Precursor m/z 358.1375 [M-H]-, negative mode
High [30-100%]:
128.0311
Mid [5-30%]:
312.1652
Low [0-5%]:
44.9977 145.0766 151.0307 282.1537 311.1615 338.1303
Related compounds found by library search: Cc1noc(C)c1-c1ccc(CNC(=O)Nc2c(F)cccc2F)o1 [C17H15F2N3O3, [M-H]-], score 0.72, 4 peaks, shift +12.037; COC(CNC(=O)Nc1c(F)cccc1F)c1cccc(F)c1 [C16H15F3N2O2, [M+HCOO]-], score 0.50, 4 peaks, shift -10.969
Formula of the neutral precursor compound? C19H19F2N3O2
Annotated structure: C1C(=O)N(c2ccc(C)cc2)CC1CNC(=O)Nc1c(F)cccc1F
Which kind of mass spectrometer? Orbitrap ID-X
CE: 30% (normalized)
